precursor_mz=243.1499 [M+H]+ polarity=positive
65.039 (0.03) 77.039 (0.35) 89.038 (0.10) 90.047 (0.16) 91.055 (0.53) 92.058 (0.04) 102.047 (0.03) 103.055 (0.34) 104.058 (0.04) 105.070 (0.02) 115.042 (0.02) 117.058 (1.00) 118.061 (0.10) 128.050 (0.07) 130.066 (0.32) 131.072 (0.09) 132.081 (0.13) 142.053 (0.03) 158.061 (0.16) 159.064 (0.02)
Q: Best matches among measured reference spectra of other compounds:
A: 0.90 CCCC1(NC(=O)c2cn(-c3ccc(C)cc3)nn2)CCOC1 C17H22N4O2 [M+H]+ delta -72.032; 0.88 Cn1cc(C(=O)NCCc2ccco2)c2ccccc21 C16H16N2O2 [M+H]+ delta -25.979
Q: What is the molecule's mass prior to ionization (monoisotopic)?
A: 242.1419
Q: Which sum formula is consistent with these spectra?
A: C15H18N2O
Q: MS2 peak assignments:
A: 158.061 C10H8NO+; 142.053 C9H6N2+; 132.081 C9H10N+; 130.066 C9H8N+; 128.050 C9H6N+; 117.058 C8H7N+; 77.039 C6H5+
Q: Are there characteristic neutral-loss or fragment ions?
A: 130.066 = indolylmethyl (quinolinium), 77.039 = phenyl
Q: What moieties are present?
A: amide, benzene ring, indole
Q: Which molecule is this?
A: N-cyclopentyl-1-methyl-1H-indole-3-carboxamide
Q: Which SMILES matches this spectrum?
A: Cn1cc(C(=O)NC2CCCC2)c2ccccc21
Q: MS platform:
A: Bruker timsTOF Pro 2
Q: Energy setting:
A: 60 eV
Q: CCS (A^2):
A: 158.2
